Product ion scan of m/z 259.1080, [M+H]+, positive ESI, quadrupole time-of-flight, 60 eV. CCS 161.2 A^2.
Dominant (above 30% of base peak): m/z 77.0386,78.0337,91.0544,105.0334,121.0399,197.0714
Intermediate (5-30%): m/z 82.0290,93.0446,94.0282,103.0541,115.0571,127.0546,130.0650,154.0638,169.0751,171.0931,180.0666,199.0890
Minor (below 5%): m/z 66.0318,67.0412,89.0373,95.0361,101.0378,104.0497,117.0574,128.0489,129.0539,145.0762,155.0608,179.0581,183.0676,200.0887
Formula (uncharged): C14H14N2O3
Are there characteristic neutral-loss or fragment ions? 91.0544 = benzyl/tropylium; 77.0386 = phenyl
Tentative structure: COC(C(=O)Nc1cnccc1O)c1ccccc1
